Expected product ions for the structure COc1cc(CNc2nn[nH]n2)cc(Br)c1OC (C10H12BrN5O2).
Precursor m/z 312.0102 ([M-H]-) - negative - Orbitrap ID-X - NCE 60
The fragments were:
large (>30%) | 42.0092 78.9182 [Br-]
medium (5-30%) | 83.0231 [CHN5-]
small (<5%) | 252.9605
